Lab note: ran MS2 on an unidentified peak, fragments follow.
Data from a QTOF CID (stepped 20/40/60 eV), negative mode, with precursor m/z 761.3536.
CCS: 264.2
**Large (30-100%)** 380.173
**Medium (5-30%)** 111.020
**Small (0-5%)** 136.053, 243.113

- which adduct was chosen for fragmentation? [2M-H]-
- what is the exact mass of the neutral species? 381.1801
- Precursor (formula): C40H45N10O6-
- Exercise: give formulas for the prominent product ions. 380.173 C20H22N5O3-, 243.113 C14H15N2O2-, 136.053 C6H6N3O-
- Which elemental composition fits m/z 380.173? C20H22N5O3-
- Formula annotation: C20H23N5O3
- Equivalents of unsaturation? 12
- Does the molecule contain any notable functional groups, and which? amide, methoxy, benzene ring, morpholine, pyrazole
- Proposed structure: COc1cccc(-n2nc(C)c(C3COCCN3C(=O)c3cc[nH]n3)c2C)c1
